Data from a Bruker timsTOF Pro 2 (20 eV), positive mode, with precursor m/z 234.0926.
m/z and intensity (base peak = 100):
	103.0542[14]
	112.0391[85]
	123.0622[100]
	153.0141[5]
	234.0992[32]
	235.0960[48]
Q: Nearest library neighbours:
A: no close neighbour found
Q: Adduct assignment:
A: [M+H-H2O]+
Q: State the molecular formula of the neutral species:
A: C13H14FNO3
Q: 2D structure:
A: O=C(O)C1CC1C(=O)NCCc1cccc(F)c1
Q: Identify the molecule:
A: 2-{[2-(3-fluorophenyl)ethyl]carbamoyl}cyclopropane-1-carboxylic acid
